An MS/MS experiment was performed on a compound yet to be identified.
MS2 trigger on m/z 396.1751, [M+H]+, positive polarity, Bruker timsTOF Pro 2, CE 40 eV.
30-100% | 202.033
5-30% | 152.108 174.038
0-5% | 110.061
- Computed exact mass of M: 395.1667
- Interpret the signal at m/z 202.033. C11H8NOS+
- Which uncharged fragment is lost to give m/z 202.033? C11H18N2O
- Deduce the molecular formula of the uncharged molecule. C22H25N3O2S
- What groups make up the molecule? amide; lactam; benzene ring; piperidine; thiazole
- In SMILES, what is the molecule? Cc1csc(-c2cccc(C(=O)N3CCC4C(CCC(=O)N4C4CC4)C3)c2)n1
